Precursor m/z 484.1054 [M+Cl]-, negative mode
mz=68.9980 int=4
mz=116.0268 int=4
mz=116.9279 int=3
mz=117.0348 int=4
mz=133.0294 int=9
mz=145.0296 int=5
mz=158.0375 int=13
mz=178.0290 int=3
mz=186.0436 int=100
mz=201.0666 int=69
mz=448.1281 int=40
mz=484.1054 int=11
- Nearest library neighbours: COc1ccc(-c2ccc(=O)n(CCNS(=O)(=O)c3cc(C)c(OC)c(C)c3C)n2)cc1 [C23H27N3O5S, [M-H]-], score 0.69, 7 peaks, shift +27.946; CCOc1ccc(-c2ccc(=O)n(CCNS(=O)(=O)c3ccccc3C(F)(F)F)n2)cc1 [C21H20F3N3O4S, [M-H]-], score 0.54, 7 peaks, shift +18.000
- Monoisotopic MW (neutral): 449.1363
- Anyone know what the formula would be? C22H19F4N3O3
- Assign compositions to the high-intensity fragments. 448.1281 C22H18F4N3O3-; 178.0290 C7H4F4N-
- SMILES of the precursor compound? COc1ccc(-c2ccc(=O)n(CCCC(=O)Nc3ccc(F)c(C(F)(F)F)c3)n2)cc1
- Instrument: Orbitrap ID-X
- Which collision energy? NCE 15/20/60 merged
